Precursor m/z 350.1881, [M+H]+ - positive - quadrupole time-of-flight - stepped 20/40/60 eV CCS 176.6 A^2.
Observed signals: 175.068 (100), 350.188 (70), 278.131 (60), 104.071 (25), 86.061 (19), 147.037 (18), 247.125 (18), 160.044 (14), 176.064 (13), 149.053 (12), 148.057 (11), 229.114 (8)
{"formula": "C18H24FN3O3", "smiles": "CN(C)C(=O)COCC1CN(c2ccc(F)cc2C#N)CC(C)(C)O1"}
